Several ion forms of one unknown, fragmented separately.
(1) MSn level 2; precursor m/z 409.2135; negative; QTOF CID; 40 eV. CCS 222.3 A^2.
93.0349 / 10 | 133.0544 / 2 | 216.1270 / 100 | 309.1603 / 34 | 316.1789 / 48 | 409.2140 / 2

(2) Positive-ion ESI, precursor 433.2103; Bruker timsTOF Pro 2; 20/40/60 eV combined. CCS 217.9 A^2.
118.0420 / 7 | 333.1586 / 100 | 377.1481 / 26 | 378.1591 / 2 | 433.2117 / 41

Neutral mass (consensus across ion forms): 410.2208 from 409.2135 as [M-H]-, 410.2211 from 433.2103 as [M+Na]+
{"formula": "C24H30N2O4", "fragments": "from the [M+Na]+ precursor, 377.1481 C20H22N2NaO4+, 333.1586 C21H21N2O2+, 118.0420 C8H6O+", "smiles": "C1CC(NC(=O)c2ccc(COc3ccccc3)cc2)CCN1C(=O)OC(C)(C)C", "name": "tert-butyl 4-[4-(phenoxymethyl)benzamido]piperidine-1-carboxylate"}
